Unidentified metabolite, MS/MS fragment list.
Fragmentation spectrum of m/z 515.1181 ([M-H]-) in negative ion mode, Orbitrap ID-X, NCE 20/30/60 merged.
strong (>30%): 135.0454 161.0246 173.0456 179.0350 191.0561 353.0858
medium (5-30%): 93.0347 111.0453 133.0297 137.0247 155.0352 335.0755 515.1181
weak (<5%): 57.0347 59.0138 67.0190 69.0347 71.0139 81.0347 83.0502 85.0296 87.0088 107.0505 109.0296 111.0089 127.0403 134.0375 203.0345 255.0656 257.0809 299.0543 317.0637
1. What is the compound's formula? C25H24O12
2. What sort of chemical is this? Alcohols and polyols
3. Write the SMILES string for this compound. O=C(C=Cc1ccc(O)c(O)c1)OC1CC(O)(C(=O)O)CC(O)C1OC(=O)C=Cc1ccc(O)c(O)c1
